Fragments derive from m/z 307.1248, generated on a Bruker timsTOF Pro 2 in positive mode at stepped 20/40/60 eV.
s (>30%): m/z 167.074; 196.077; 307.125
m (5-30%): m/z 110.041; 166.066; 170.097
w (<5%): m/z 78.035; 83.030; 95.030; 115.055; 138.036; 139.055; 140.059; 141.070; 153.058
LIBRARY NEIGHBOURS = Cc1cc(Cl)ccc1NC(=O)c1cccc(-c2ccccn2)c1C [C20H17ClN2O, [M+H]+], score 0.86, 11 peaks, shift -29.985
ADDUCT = [M+H]+
NEUTRAL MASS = 306.1168
CANDIDATE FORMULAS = C19H15FN2O (+2.2 ppm), C9H16F2N8S (-3.7 ppm), C9H21F2N2O5P (+6.2 ppm), C12H12F2N8 (+7.3 ppm), C10H18F4N2O4 (-9.0 ppm); 41 CHNOPSFCl formulas within 10 ppm
FORMULA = C19H15FN2O
FRAGMENTS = 196.077 C13H10NO+, 110.041 C6H5FN+, 95.030 C6H4F+
SMILES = Cc1c(C(=O)Nc2cccc(F)c2)cccc1-c1ccccn1
